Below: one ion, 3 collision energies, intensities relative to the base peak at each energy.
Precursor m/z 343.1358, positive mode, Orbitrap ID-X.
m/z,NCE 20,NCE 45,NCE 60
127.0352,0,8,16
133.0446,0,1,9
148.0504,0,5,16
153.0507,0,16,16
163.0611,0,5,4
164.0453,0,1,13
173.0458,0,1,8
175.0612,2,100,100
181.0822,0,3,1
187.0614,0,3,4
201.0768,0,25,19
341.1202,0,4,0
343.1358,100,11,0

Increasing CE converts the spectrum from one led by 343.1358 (C18H17F2N4O+) to one led by 175.0612 (C8H7N4O+).
Q: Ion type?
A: [M+H]+
Q: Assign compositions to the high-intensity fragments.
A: 201.0768 C10H9N4O+, 175.0612 C8H7N4O+, 153.0507 C9H7F2+, 148.0504 C7H6N3O+, 127.0352 C7H5F2+
Q: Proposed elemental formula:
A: C18H16F2N4O
Q: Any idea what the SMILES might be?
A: O=c1[nH]cnc2c(N3CCC(c4ccc(F)c(F)c4)CC3)nccc12
